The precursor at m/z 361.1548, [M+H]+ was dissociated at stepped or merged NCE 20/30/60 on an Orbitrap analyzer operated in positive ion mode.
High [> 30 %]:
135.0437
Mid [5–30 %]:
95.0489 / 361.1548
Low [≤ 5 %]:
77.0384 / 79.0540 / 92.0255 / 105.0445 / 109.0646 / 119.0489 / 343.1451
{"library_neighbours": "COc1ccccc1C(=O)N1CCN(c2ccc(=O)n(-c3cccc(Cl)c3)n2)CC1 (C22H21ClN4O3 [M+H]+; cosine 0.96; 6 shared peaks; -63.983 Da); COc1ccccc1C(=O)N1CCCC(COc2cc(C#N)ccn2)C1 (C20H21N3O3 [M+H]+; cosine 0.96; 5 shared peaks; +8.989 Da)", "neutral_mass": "360.1474", "candidate_formulas": "C22H20N2O3 (+0.4 ppm), C16H25ClF4O2 (-1.1 ppm), C13H26ClFN2O6 (+3.3 ppm), C20H25O4P (-4.2 ppm); 42 CHNOPSFCl formulas within 5 ppm", "formula": "C22H20N2O3", "diagnostic_ions": "135.0437 = methylenedioxybenzyl or methoxybenzoyl, 77.0384 = phenyl", "smiles": "COc1ccccc1C(=O)Nc1cccc(NC(=O)c2cccc(C)c2)c1"}
